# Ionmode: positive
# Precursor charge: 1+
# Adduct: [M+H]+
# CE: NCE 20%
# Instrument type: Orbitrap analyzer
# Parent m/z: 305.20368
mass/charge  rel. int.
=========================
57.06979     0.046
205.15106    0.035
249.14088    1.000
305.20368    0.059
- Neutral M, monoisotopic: 304.1962
- Which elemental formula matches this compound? C15H26F2N2O2
- What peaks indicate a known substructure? 57.06979 = butyl cation
- Rings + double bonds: 3
- Inferred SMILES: CC(C)(C)OC(=O)N1CCC(N2CCCCC2)C(F)(F)C1
